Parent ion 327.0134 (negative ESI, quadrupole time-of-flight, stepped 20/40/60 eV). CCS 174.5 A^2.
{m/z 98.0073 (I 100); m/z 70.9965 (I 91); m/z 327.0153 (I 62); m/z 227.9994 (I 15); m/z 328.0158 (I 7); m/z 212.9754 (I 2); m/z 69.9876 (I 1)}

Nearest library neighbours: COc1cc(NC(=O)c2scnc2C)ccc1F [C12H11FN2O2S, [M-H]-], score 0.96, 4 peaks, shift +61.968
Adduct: [M-H]-
What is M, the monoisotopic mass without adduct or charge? 328.0204
Formula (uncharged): C14H14Cl2N2OS
Write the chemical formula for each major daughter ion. 227.9994 C10H8Cl2NO-; 98.0073 C4H4NS-
Enter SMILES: Cc1ncsc1C(=O)NC(C)(C)c1ccc(Cl)c(Cl)c1
